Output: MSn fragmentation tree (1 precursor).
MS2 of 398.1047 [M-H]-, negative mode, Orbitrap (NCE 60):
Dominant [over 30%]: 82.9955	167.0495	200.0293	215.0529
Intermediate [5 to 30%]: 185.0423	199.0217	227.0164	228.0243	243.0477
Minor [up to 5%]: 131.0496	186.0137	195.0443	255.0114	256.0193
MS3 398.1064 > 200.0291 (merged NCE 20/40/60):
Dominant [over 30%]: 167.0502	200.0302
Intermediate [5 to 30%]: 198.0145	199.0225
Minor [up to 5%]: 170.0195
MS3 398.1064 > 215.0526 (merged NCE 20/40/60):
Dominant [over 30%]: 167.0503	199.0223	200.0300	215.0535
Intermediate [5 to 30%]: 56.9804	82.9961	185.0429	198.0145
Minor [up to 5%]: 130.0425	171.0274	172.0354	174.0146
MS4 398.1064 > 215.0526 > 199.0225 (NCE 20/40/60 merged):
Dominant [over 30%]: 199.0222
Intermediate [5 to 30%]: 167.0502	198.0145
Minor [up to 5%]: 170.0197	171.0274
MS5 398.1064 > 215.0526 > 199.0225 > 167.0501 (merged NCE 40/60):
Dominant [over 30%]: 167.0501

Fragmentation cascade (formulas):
C21H20NO5S- -(C8H9NO4)-> C13H11OS- -(CH4)-> C12H7OS- -(S)-> C12H7O-
FORMULA	C21H21NO5S
SMILES	COc1cccc(C2C(C(=O)c3cccs3)=C(O)C(=O)N2CC2CCCO2)c1
